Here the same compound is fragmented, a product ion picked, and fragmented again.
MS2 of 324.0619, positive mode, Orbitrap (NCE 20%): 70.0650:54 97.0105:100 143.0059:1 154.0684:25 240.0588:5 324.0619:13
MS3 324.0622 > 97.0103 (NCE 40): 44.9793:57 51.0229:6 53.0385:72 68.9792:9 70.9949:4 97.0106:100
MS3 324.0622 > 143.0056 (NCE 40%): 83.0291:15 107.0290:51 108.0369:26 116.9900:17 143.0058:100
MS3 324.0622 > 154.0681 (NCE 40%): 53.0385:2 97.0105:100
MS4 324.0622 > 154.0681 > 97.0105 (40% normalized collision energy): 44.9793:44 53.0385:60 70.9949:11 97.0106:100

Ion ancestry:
C16H16ClFNOS+ -(C11H11ClFNO)-> C5H5S+
C16H16ClFNOS+ -(C9H11NOS)-> C7H5ClF+
C16H16ClFNOS+ -(C8H4ClFO)-> C8H12NS+ -(C3H7N)-> C5H5S+
1. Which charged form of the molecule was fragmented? [M+H]+
2. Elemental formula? C16H15ClFNOS
3. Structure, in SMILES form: Fc1cccc(Cl)c1CC(=O)N(Cc1ccsc1)C1CC1
